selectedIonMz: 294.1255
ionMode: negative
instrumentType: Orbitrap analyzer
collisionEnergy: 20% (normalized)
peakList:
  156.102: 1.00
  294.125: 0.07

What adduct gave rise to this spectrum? [M-H]-. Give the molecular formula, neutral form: C14H18FN3O3. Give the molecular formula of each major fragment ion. 156.102 C8H14NO2-. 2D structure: O=C(O)CCC1CCCN(C(=O)Nc2cncc(F)c2)C1.
